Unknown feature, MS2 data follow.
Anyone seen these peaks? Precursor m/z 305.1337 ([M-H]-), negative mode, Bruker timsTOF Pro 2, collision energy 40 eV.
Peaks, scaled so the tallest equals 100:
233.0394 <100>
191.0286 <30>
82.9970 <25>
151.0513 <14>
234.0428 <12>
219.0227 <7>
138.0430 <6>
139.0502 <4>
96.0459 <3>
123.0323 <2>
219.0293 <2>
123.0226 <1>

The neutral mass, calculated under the [M-H]- assumption, is 305.1337 + 1.0073 = 306.1410 Da.
For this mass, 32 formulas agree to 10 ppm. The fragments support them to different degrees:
C13H23FN2O3S -1.2 ppm, 90%
C16H22N2O2S +2.5 ppm, 93%
C11H23ClN6S +5.3 ppm, 92%
Top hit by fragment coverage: C16H22N2O2S [+2.5 ppm, RDBE 7]
Assign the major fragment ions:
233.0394 C11H9N2O2S-, loss of C5H12
219.0227 C10H7N2O2S-, loss of C6H14
191.0286 C9H7N2OS-, loss of C7H14O
151.0513 C7H7N2O2-, loss of C9H14S
139.0502 C6H7N2O2-, loss of C10H14S
138.0430 C6H6N2O2-, loss of C10H15S
82.9970 C4H3S-, loss of C12H18N2O2
Which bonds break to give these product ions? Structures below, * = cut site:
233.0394 *C(NC(=O)c1c(C)noc1C)c1cccs1
151.0513 *C(*)NC(=O)c1c(C)noc1C
139.0502 *NC(=O)c1c(C)noc1C
138.0430 *NC(=O)c1c(C)noc1C
This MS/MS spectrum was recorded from c1csc(C(NC(=O)c2c(C)noc2C)C(CC)CC)c1, which has the formula C16H22N2O2S.
